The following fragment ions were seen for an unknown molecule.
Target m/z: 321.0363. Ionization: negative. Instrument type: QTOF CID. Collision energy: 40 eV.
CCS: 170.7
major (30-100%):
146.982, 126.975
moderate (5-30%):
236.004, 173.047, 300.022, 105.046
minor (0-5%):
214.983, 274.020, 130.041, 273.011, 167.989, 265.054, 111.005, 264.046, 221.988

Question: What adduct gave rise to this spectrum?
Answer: [M-H]-
Question: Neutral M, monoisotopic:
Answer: 322.0433
Question: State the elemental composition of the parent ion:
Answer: C14H8ClF2N4O-
Question: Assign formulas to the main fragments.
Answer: 173.047 C8H5N4O-, 146.982 C6H2ClF2-, 126.975 C6HClF-
Question: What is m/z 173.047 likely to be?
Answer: C8H5N4O-
Question: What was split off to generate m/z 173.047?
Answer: C6H3ClF2
Question: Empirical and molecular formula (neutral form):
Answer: C14H9ClF2N4O
Question: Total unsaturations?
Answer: 11
Question: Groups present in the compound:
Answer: amide; benzene ring; pyridine; aryl fluoride; aryl chloride
Question: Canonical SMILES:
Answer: Cc1ccn2c(NC(=O)c3cc(F)c(Cl)cc3F)nnc2c1
